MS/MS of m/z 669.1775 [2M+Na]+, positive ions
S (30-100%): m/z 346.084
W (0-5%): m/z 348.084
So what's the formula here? C14H17N3O4S. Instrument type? Bruker timsTOF Pro 2. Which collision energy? 60 eV. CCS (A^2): 229.4.
